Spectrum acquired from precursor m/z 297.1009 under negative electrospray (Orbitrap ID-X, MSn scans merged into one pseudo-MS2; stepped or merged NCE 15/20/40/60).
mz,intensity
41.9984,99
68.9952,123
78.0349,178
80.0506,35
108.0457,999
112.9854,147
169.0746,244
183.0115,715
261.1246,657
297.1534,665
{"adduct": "[M+Cl]-", "neutral_mass": "262.1317", "precursor_ion": "C14H18ClN2O3-", "fragments": "261.1246 C14H17N2O3-; 108.0457 C6H6NO-; 80.0506 C5H6N-; 78.0349 C5H4N-; 41.9984 CNO-", "neutral_losses": "ClH (hydrogen chloride) to 261.1246", "diagnostic_ions": "41.9984 = cyanate", "formula": "C14H18N2O3", "rdbe": "7", "groups": "amide; pyridine", "smiles": "O=C(NOCc1cccnc1)C12CCCC1OCC2"}
